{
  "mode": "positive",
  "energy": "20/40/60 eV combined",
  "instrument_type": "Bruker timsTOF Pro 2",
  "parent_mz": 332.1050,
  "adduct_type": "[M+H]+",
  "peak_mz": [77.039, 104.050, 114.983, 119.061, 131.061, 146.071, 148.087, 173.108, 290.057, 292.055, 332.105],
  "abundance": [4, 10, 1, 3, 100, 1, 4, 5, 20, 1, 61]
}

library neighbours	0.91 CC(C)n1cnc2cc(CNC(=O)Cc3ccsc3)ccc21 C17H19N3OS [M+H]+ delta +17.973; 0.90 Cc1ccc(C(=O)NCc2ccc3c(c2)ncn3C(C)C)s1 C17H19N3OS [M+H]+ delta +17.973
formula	C14H16F3N3OS
precursor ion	C14H17F3N3OS+
diagnostic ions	77.039 = phenyl
smiles	CC(C)n1c(CNC(=O)CSC(F)(F)F)nc2ccccc21
name	N-{[1-(propan-2-yl)-1H-1,3-benzodiazol-2-yl]methyl}-2-[(trifluoromethyl)sulfanyl]acetamide
